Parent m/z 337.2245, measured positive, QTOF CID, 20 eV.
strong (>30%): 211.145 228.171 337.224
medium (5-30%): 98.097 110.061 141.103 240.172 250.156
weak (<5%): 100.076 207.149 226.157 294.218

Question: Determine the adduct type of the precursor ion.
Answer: [M+H]+
Question: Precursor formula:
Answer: C17H29N4O3+
Question: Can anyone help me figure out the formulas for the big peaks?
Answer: 250.156 C13H20N3O2+; 228.171 C11H22N3O2+; 211.145 C11H19N2O2+
Question: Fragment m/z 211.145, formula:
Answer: C11H19N2O2+
Question: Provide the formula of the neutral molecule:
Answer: C17H28N4O3
Question: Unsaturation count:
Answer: 6
Question: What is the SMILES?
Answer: Cc1noc(C)c1CNC(=O)N1CCC(CN2CCOCC2)CC1
